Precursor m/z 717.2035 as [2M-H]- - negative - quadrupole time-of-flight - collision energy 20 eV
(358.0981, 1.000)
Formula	C16H17N5O3S
